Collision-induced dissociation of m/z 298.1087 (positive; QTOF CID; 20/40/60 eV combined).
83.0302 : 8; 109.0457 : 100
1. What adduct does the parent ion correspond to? [M+H]+
2. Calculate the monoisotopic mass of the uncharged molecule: 297.1013
3. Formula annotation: C14H16FNO5
4. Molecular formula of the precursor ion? C14H17FNO5+
5. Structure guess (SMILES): O=C(O)CN(Cc1ccc(F)cc1)C(=O)C1COCCO1
